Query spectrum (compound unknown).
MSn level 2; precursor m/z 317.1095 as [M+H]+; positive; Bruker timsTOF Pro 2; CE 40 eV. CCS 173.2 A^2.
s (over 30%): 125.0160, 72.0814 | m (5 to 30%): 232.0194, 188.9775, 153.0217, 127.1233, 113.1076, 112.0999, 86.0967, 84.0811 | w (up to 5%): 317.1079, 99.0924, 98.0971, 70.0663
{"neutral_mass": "316.1012", "precursor_ion": "C14H22ClN2O2S+", "fragments": "188.9775 C7H6ClO2S+; 127.1233 C7H15N2+; 125.0160 C7H6Cl+; 86.0967 C5H12N+; 72.0814 C4H10N+", "diagnostic_ions": "125.0160 = chlorobenzyl", "formula": "C14H21ClN2O2S", "rdbe": "5", "groups": "tertiary amine, sulfonamide, benzene ring, piperazine, aryl chloride", "smiles": "Cc1ccc(S(=O)(=O)N2CCN(C)C(C)C2C)cc1Cl", "name": "1-(3-chloro-4-methylbenzenesulfonyl)-2,3,4-trimethylpiperazine"}
